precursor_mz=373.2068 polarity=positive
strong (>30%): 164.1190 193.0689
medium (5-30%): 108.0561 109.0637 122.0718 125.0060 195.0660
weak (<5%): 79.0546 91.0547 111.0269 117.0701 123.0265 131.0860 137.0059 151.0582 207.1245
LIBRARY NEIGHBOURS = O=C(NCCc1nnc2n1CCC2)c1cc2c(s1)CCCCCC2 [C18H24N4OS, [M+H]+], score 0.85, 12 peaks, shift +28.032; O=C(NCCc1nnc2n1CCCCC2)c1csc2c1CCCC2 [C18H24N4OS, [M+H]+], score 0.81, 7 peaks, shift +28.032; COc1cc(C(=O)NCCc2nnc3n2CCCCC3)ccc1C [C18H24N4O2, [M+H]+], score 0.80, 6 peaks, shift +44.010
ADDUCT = [M+H]+
FORMULA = C20H28N4OS
FRAGMENTS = 193.0689 C11H13OS+; 164.1190 C9H14N3+; 122.0718 C6H8N3+
SMILES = O=C(NCCc1nnc2n1CCCCC2)c1cc2c(s1)CCCCCC2
INSTRUMENT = Bruker timsTOF Pro 2
COLLISION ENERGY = 60 eV
CCS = 201.1
